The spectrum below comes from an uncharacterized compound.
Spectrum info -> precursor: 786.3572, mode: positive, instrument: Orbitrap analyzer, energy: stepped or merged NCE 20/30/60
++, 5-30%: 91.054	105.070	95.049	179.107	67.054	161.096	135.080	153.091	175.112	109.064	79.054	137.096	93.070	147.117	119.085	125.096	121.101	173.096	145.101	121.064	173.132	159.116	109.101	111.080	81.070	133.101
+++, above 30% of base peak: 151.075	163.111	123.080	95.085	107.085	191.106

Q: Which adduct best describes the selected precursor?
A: [M+H]+
Q: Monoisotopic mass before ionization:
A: 785.3524
Q: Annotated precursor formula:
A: C43H52N3O11+
Q: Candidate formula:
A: C43H51N3O11
Q: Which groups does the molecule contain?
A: ester, lactam, ketone, phenol, alcohol, methoxy, benzene ring
Q: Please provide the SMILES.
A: COC1C=COC2(C)Oc3c(C)c(O)c4c(O)c(c5c(nc6cc(C)ccn65)c4c3C2=O)NC(=O)C(C)=CC=CC(C)C(O)C(C)C(O)C(C)C(OC(C)=O)C1C
Q: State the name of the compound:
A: Rifaximin
